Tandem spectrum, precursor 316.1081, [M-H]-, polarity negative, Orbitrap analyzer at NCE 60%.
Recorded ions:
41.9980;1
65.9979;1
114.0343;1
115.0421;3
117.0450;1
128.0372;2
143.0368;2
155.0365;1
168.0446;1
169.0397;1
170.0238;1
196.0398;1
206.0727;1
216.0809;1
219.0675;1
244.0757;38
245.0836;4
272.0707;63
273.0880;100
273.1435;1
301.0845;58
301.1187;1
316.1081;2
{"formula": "C19H15N3O2", "smiles": "COc1cccc(-c2cc3nc(-c4ccccc4)cc(=O)n3[nH]2)c1"}
